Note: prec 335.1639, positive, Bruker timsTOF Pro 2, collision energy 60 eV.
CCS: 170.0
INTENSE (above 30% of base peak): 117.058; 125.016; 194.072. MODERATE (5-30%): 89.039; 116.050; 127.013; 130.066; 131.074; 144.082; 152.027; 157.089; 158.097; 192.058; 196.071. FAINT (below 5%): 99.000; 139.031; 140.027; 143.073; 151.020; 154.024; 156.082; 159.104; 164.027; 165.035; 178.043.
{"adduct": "[M+H]+", "candidate_formulas": "C17H23ClN4O (+1.7 ppm), C16H28Cl2N2O (-3.7 ppm), C19H23FO4 (-4.2 ppm), C12H23FN6O2S (-6.3 ppm), C18H26N2S2 (+8.6 ppm); 47 CHNOPSFCl formulas within 10 ppm", "formula": "C17H23ClN4O", "diagnostic_ions": "125.016 = chlorobenzyl", "smiles": "O=C1NCC2CN(Cc3c(Cl)cccc3N3CCCC3)CCN12"}
